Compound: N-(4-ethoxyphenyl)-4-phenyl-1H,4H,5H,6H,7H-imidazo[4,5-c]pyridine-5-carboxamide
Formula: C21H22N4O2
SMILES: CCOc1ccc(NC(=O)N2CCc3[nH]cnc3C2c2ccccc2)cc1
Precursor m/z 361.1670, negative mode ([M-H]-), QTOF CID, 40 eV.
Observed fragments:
{MZ=198.1040 | h=43.0 | ion=C12H12N3-; MZ=182.0847 | h=11.7 | ion=C12H10N2-; MZ=169.0771 | h=100.0 | ion=C11H9N2-; MZ=167.0618 | h=70.8 | ion=C11H7N2-; MZ=142.0662 | h=18.4 | ion=C10H8N-; MZ=140.0487 | h=2.6 | ion=C10H6N-; MZ=118.0657 | h=15.0 | ion=C8H8N-; MZ=115.0543 | h=2.1 | ion=C9H7-; MZ=107.0484 | h=12.1 | ion=C7H7O-; MZ=107.0379 | h=4.8; MZ=80.0379 | h=4.6 | ion=C4H4N2-}
